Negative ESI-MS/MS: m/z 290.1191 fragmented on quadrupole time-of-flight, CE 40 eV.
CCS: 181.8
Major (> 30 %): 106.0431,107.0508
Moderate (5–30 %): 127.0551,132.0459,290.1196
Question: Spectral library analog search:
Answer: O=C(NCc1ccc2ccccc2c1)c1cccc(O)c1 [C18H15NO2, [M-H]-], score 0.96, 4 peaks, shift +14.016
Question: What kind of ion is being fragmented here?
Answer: [M-H]-
Question: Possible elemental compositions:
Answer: C19H17NO2 (+1.5 ppm), C13H23Cl2N3 (-1.8 ppm), C8H20ClF2N5O2 (-3.4 ppm), C9H18FN7OS (-4.7 ppm), C17H16F3N (+9.9 ppm); 24 CHNOPSFCl formulas within 10 ppm
Question: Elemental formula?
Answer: C19H17NO2
Question: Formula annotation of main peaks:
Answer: 132.0459 C8H6NO-; 127.0551 C10H7-; 107.0508 C7H7O-; 106.0431 C7H6O-
Question: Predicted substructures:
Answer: amide, phenol, benzene ring
Question: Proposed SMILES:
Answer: c1(CNC(=O)c2ccc(C)c(O)c2)ccc2ccccc2c1
